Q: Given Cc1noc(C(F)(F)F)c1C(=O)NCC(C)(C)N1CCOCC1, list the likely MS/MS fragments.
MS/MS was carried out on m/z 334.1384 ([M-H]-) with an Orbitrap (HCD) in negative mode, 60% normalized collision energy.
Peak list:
41.998:3 52.019:8 65.998:28 68.995:100 92.995:4 100.020:7 106.998:5 108.990:6 123.006:2 134.993:4 150.017:12
